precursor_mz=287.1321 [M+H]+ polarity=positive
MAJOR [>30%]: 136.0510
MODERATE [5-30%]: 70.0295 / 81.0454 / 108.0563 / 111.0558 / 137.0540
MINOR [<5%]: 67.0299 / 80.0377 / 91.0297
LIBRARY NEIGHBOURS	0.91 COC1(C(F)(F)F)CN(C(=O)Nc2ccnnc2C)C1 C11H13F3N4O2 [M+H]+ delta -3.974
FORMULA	C12H16F2N4O2
PRECURSOR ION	C12H17F2N4O2+
FRAGMENTS	136.0510 C6H6N3O+; 111.0558 C5H7N2O+; 70.0295 C3H4NO+
RDBE	6
NAME	3-(2,2-difluoroethyl)-N-(3-methylpyridazin-4-yl)morpholine-4-carboxamide
SMILES	Cc1nnccc1NC(=O)N1CCOCC1CC(F)F
INSTRUMENT	Bruker timsTOF Pro 2
COLLISION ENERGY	60 eV
